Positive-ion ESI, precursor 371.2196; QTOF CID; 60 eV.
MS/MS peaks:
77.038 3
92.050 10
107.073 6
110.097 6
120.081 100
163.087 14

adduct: [M+H]+
formula: C19H26N6O2
rdbe: 10
smiles: Cc1ccc(CCNC(=O)N2CCC(C3CC3)C2c2n[nH]c(=O)n2C)nc1
